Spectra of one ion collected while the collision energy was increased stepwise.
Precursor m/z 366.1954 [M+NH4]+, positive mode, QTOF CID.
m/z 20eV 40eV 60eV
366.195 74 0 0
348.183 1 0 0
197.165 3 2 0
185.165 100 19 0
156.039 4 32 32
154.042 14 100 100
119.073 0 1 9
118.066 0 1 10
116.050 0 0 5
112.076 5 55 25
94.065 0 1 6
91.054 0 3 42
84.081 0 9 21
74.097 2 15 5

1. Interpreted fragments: 118.066 C8H8N+, 91.054 C7H7+
2. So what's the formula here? C17H24N4O2S
3. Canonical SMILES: CCNS(=O)(=O)c1ccc2c(c1)N(Cc1cnn(C(C)C)c1)CC2
4. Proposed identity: N-ethyl-1-{[1-(propan-2-yl)-1H-pyrazol-4-yl]methyl}-2,3-dihydro-1H-indole-6-sulfonamide
